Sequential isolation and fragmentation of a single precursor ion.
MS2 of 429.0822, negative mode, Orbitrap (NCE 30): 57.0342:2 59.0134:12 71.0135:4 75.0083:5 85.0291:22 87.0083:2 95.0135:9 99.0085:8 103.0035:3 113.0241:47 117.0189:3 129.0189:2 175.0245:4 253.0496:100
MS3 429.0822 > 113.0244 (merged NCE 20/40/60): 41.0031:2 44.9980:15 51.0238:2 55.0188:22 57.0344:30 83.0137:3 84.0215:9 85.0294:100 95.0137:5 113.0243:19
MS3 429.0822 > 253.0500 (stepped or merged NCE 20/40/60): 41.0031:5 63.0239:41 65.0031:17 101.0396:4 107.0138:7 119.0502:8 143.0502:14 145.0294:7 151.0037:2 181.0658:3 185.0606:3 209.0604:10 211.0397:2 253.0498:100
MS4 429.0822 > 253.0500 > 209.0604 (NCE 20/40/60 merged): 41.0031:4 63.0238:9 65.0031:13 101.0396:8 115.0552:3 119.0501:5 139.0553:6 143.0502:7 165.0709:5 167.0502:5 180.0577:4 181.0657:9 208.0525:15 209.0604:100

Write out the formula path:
C21H17O10- -(C16H12O7)-> C5H5O3-
C21H17O10- -(C6H8O6)-> C15H9O4- -(CO2)-> C14H9O2-
- Which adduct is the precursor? [M-H]-
- Composition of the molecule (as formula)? C21H18O10
- Compound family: Flavonoids / Flavonoid glycosides
- Classification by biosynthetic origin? Shikimates and Phenylpropanoids / Flavonoids / Flavones
- Predicted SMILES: O=C(O)C1OC(Oc2cc(O)c3c(=O)cc(-c4ccccc4)oc3c2)C(O)C(O)C1O
- Identified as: Chrysin 7-glucuronide
